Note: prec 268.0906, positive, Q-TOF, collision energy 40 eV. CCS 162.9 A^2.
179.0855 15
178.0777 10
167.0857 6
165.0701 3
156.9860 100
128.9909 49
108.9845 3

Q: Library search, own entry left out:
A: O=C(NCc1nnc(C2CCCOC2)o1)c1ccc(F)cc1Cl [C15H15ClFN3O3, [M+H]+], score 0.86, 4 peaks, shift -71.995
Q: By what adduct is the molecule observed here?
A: [M+H-H2O]+
Q: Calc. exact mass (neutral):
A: 285.0932
Q: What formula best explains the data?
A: C14H17ClFNO2
Q: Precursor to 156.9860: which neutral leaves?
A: C7H13N
Q: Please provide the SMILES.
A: c1c(C(=O)N2CCCC2C(C)(C)O)ccc(F)c1Cl
